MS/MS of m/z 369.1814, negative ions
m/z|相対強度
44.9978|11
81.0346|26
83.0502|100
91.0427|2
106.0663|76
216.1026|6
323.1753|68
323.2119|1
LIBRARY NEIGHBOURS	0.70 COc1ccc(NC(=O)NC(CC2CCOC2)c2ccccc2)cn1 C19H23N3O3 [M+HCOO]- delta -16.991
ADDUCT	[M+HCOO]-
FORMULA	C20H24N2O2
FRAGMENTS	323.1753 C20H23N2O2-; 106.0663 C7H8N-; 83.0502 C5H7O-
NEUTRAL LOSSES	CH2O2 (formic acid from the adduct) to 323.1753
RDBE	10
SMILES	Cc1cccc(NC(=O)CCCCC(=O)Nc2cccc(C)c2)c1
INSTRUMENT	Orbitrap ID-X, MSn scans merged into one pseudo-MS2
COLLISION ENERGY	merged NCE 15/20/40/60
